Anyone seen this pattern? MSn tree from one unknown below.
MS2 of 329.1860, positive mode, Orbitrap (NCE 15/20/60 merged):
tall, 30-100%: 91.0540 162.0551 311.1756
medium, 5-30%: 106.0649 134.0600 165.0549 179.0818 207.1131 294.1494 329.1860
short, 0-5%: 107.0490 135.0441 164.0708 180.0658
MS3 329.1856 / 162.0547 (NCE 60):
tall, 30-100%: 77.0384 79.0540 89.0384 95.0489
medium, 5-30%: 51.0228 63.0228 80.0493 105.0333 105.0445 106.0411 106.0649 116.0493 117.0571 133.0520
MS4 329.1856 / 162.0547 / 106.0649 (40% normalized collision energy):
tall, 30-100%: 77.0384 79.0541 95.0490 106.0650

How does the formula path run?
C19H25N2O3+, minus C10H17NO gives C9H8NO2+, minus C2O2 gives C7H8N+
Q: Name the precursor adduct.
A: [M+H]+
Q: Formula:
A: C19H24N2O3
Q: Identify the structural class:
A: Benzene and substituted derivatives / Benzoic acids and derivatives
Q: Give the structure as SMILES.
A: CC(CCc1ccccc1)NCC(O)c1ccc(O)c(C(N)=O)c1
Q: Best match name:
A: labetalol
